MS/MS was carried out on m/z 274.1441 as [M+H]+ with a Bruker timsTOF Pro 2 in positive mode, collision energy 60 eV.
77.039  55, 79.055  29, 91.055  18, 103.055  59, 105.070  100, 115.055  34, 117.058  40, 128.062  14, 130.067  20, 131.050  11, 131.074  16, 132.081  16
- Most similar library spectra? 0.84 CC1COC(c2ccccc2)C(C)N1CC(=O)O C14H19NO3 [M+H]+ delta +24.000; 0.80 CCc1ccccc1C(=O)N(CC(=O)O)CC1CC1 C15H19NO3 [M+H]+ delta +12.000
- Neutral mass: 273.1365
- Proposed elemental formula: C16H19NO3
- Which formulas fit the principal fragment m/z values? 105.070 C8H9+, 103.055 C8H7+, 77.039 C6H5+
- How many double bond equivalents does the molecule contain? 8
- Translate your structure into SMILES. CC1CN(C(=O)C2Cc3ccccc32)CC1(C)C(=O)O
